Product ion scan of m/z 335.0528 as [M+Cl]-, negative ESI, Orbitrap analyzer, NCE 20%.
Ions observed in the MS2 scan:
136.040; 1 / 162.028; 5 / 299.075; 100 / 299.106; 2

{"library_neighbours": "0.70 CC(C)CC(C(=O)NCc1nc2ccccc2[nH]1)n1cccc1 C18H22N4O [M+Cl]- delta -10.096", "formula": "C12H11F3N4O2", "smiles": "CC(NC(=O)c1ccccc1O)c1nc(C(F)(F)F)n[nH]1"}
